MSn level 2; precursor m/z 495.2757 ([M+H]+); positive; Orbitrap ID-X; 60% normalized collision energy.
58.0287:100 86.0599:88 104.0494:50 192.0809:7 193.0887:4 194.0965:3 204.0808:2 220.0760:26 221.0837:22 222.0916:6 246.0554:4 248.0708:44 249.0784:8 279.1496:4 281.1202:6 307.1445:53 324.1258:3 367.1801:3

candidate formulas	C22H36FN8O2P (+0.3 ppm), C31H34N4O2 (+0.5 ppm), C20H42ClF3N4O2S (+3.1 ppm); 83 CHNOPSFCl formulas within 5 ppm
formula	C31H34N4O2
smiles	CCN(C)C(=O)c1ccc2c(C(=Nc3ccc(CN4CCCCC4)cc3)c3ccccc3)c(O)[nH]c2c1
